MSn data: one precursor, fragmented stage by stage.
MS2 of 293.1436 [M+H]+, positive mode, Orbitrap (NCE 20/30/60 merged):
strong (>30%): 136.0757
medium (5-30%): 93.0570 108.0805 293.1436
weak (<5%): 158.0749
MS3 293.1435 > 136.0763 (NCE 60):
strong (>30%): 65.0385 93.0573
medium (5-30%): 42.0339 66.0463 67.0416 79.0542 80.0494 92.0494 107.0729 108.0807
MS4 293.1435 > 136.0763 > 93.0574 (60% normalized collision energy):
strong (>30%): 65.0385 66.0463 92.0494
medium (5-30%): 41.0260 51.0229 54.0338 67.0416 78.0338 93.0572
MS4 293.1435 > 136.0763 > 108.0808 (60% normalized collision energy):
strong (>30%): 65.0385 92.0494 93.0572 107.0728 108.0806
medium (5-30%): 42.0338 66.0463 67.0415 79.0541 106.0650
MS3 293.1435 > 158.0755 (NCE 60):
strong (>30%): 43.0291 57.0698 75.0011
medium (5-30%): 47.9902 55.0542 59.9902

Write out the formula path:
C14H21N4OS+ -(C6H11N3S)-> C8H10NO+ -(C2H3O)-> C6H7N+
C14H21N4OS+ -(C6H11N3S)-> C8H10NO+ -(CO)-> C7H10N+
C14H21N4OS+ -(C8H9NO)-> C6H12N3S+
- Based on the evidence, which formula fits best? C14H20N4OS
- Can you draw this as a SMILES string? Cc1cc(C)c(CNc2nc(C(C)(C)C)ns2)c(=O)[nH]1
